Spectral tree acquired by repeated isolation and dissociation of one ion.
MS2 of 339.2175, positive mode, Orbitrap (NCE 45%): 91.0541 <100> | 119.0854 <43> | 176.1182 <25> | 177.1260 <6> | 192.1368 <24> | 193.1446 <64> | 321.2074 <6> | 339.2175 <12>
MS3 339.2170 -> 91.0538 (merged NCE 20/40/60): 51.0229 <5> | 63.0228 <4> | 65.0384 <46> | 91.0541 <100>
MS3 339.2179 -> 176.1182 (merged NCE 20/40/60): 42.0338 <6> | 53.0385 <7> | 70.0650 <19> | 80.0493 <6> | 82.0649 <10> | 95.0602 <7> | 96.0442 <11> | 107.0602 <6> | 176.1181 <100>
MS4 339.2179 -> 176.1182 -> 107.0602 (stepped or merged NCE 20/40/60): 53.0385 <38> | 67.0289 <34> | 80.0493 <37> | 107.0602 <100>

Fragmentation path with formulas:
C20H27N4O+ -(C13H20N4O)-> C7H7+
C20H27N4O+ -(C10H13NO)-> C10H14N3+ -(C4H7N)-> C6H7N2+
Question: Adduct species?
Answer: [M+H]+
Question: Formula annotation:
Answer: C20H26N4O
Question: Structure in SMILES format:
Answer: CCC(C(=O)NCc1cc(C)nc(N2CCCC2)n1)c1ccccc1
